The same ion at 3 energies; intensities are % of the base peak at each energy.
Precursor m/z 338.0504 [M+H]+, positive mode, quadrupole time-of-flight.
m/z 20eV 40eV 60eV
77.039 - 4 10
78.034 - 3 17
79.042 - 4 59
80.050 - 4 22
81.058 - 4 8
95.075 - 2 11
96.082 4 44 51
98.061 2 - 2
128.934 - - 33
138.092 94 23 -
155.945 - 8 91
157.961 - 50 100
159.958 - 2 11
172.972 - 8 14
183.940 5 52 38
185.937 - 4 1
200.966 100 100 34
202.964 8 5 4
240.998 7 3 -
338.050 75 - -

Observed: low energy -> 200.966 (C6H6BrN2O+) base peak; high energy -> 157.961 (C5H5BrN+) base peak.
1. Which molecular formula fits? C14H16BrN3O2
2. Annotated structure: Cc1noc(C)c1C(C)(C)NC(=O)c1ccncc1Br
3. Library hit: 3-bromo-N-[2-(3,5-dimethyl-1,2-oxazol-4-yl)propan-2-yl]pyridine-4-carboxamide
